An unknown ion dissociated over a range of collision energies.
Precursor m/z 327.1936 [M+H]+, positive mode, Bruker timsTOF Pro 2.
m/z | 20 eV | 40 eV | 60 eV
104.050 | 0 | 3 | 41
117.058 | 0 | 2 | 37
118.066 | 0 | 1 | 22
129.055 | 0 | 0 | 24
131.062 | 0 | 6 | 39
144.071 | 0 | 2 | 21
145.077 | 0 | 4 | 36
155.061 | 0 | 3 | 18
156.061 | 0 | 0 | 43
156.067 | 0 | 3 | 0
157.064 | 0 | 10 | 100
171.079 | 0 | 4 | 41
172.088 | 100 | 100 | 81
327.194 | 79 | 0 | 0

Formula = C17H22N6O
Smiles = CN1C(=O)NC2CN(Cc3cn(C)nc3-c3ccncc3)CCC21
